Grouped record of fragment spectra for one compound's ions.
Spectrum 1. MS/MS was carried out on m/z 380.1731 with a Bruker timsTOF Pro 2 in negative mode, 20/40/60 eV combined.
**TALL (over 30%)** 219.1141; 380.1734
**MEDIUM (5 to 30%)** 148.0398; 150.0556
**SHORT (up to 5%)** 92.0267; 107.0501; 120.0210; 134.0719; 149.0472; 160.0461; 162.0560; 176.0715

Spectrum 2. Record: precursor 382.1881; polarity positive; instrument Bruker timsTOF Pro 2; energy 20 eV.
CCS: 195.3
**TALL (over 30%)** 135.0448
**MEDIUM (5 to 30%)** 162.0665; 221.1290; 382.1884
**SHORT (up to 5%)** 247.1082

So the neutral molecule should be 381.1804 from 380.1731 as [M-H]-; 381.1808 from 382.1881 as [M+H]+.
- From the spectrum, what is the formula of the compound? C20H23N5O3
- Label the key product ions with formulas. from the [M-H]- precursor, 219.1141 C12H15N2O2-; 150.0556 C8H8NO2-; 148.0398 C8H6NO2-; 134.0719 C7H8N3-; 107.0501 C7H7O-
- Candidate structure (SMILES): COc1ccc(C(=O)N2CCN(C(=O)Nc3cnc(C4CC4)nc3)CC2)cc1
- Any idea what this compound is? N-(2-cyclopropylpyrimidin-5-yl)-4-(4-methoxybenzoyl)piperazine-1-carboxamide
